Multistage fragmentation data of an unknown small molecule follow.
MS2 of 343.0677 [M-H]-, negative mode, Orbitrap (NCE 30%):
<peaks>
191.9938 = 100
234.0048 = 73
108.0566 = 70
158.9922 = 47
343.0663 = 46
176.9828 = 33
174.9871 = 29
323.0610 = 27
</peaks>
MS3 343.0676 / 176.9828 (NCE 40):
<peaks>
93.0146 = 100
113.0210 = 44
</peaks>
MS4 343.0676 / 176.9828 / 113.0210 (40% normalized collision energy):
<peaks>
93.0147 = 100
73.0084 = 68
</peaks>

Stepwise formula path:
C13H13F2N4O3S-, minus C7H10N4O gives C6H3F2O2S-, minus O2S gives C6H3F2-
Assigned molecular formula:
C13H14F2N4O3S
Predicted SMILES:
O=S(=O)(NCC1CCC(c2ncn[nH]2)O1)c1ccc(F)cc1F
